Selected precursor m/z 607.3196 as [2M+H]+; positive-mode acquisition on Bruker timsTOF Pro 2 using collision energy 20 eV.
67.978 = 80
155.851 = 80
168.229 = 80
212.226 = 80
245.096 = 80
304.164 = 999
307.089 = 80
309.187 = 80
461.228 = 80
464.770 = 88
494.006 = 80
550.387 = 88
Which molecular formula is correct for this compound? C14H20F3N3O. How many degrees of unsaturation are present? 5.
